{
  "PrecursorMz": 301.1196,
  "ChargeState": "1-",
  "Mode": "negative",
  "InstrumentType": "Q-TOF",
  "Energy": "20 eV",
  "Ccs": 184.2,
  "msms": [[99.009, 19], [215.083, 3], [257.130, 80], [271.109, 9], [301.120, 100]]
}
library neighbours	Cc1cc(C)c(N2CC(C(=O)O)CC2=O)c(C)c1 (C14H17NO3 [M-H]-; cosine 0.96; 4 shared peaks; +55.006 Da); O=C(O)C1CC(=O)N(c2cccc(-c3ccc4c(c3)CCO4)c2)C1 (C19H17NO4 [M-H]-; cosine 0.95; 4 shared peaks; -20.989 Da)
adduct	[M-H]-
formula	C16H18N2O4
fragments	271.109 C15H15N2O3-; 257.130 C15H17N2O2-; 99.009 C4H3O3-
neutral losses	CH2O (formaldehyde) to 271.109, CO2 (carbon dioxide) to 257.130
smiles	O=C(O)C1CC(=O)N(c2cccc(N3CCCCC3=O)c2)C1
